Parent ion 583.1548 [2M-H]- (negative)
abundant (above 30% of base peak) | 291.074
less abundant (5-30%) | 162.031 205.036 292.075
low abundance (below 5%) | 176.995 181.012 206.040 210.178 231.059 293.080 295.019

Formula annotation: C12H12N4O5
Annotate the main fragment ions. 205.036 C8H5N4O3-; 162.031 C7H4N3O2-
Proposed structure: CC(CC(=O)O)NC(=O)c1n[nH]c2ccc([N+](=O)[O-])cc12
MS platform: Bruker timsTOF Pro 2
CE: 20/40/60 eV combined
CCS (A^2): 272.0
